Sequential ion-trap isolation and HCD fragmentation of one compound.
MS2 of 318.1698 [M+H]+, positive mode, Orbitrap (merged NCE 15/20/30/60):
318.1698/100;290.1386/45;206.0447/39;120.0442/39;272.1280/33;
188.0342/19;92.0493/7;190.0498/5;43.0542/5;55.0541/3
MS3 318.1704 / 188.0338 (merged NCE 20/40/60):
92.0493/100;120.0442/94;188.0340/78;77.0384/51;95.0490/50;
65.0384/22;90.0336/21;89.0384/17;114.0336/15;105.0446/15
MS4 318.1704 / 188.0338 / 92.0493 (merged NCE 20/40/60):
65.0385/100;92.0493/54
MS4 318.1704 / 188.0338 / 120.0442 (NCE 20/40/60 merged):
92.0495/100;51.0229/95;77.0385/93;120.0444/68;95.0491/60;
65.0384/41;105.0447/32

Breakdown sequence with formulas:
C18H24NO4+, minus C8H18O gives C10H6NO3+
Formula: C18H23NO4
Name: Ethyl 1-hexyl-4-hydroxy-2-oxo-1,2-dihydro-3-quinolinecarboxylate
Smiles: n1(CCCCCC)c(=O)c(C(=O)OCC)c(O)c2ccccc21
